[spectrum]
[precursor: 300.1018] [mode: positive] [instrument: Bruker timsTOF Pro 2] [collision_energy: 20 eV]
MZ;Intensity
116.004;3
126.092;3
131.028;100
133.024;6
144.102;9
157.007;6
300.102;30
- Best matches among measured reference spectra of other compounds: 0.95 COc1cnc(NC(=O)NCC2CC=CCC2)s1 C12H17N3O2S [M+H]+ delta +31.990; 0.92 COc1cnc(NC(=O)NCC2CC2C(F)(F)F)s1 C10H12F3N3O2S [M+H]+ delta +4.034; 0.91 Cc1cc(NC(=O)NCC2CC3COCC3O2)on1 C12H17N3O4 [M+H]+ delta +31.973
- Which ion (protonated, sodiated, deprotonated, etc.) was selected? [M+H]+
- Formula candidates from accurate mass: C12H17N3O4S (+1.8 ppm), C17H14FNO3 (-4.2 ppm), C12H17F4NOS (-7.3 ppm), C9H19Cl2N5O2 (+9.8 ppm); 43 CHNOPSFCl formulas within 10 ppm
- Formula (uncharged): C12H17N3O4S
- Exercise: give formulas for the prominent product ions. 157.007 C5H5N2O2S+, 144.102 C7H14NO2+, 131.028 C4H7N2OS+
- Determine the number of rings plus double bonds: 6
- Which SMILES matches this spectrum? C1CC(C(=O)O)CCC1NC(=O)Nc1ncc(OC)s1
